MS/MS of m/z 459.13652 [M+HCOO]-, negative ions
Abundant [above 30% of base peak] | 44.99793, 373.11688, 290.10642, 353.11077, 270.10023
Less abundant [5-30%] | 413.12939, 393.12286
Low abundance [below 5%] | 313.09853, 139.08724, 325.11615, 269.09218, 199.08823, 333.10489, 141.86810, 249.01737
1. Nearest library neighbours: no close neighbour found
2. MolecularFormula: C17H20F6N2O3
3. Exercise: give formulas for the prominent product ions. 413.12939 C17H19F6N2O3-, 373.11688 C17H17F4N2O3-, 353.11077 C17H16F3N2O3-
4. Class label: Benzene and substituted derivatives / Benzoic acids and derivatives
5. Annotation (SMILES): O(CC(F)(F)F)c1ccc(OCC(F)(F)F)c(C(=O)NCC2CCCCN2)c1
6. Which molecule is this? flecainide
7. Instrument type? Orbitrap ID-X
8. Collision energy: NCE 20%
